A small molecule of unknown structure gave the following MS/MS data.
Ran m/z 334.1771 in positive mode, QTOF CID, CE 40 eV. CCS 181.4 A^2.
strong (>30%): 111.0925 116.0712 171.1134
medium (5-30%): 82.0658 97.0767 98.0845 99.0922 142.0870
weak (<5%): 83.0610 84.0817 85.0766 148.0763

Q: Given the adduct [M+H]+, what is the neutral mass? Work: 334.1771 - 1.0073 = 333.1698 Da.
Neutral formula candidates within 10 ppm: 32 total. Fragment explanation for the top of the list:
C10H23N9O2S +0.8 ppm, 100%
C17H23N3O4 +2.9 ppm, 100%
C11H24N7O3P +6.0 ppm, 100%
C10H20FN9O3 +7.5 ppm, 100%
C12H21F2N7O2 -8.0 ppm, 100%
Tied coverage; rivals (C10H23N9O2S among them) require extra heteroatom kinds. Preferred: C17H23N3O4, +2.9 ppm, RDBE 8.
Working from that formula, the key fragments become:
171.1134 C8H15N2O2+, loss of C9H9NO2
142.0870 C7H12NO2+, loss of C10H12N2O2
116.0712 C5H10NO2+, loss of C12H14N2O2
111.0925 C6H11N2+, loss of C11H13NO4
99.0922 C5H11N2+, loss of C12H13NO4
97.0767 C5H9N2+, loss of C12H15NO4
82.0658 C5H8N+, loss of C12H16N2O4
Substructure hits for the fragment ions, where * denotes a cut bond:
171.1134 *CN1CCN(C(=O)COC)CC1
142.0870 *CCN(CC*)C(=O)COC
99.0922 *CN1CCN(*)CC1
97.0767 *CN1CCN(*)CC1
Compound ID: 1-{4-[2-(3,4-dihydro-2H-1,4-benzoxazin-4-yl)-2-oxoethyl]piperazin-1-yl}-2-methoxyethan-1-one; molecular formula C17H23N3O4; SMILES COCC(=O)N1CCN(CC(=O)N2CCOc3ccccc32)CC1
